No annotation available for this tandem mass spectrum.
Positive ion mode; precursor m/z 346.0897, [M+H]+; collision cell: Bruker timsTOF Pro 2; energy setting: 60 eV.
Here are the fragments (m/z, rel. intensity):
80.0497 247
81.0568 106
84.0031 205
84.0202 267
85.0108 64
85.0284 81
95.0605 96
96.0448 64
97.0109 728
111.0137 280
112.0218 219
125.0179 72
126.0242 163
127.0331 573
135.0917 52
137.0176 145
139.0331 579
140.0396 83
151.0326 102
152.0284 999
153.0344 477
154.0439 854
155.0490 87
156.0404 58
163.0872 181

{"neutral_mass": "345.0817", "formula": "C13H19N3O4S2", "groups": "amide; aniline nitrogen; sulfonamide; thiazole", "smiles": "N(c1nc2c(s1)CN(C(=O)C1CC1OCC)CC2)S(C)(=O)=O", "name": "N-[5-(2-ethoxycyclopropanecarbonyl)-4H,5H,6H,7H-[1,3]thiazolo[5,4-c]pyridin-2-yl]methanesulfonamide"}
